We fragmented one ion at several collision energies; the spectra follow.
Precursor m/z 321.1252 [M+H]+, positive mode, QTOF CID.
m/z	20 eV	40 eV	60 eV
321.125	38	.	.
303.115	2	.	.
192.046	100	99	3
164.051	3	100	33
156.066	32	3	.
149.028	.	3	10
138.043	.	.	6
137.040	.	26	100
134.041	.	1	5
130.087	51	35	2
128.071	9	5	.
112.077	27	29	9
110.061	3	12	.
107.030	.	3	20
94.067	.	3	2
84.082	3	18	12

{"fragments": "192.046 C10H7FNO2+, 164.051 C9H7FNO+, 156.066 C7H10NO3+, 149.028 C8H4FNO+, 130.087 C6H12NO2+, 112.077 C6H10NO+, 84.082 C5H10N+", "formula": "C16H17FN2O4", "smiles": "COc1ccc(F)c2[nH]c(C(=O)N3CCC(C(=O)O)CC3)cc12", "name": "1-(7-fluoro-4-methoxy-1H-indole-2-carbonyl)piperidine-4-carboxylic acid"}
